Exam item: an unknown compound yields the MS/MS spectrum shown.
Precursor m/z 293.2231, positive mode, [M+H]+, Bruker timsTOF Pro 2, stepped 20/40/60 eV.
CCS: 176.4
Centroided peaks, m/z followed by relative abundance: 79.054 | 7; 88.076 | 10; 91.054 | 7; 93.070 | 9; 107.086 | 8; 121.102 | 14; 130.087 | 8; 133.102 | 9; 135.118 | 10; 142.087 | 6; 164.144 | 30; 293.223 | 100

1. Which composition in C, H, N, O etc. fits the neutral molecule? C17H28N2O2
2. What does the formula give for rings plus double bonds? 5
3. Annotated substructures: amide, secondary amine, morpholine
4. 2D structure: O=C(CCNC1CC2CC1C1CCCC21)N1CCOCC1
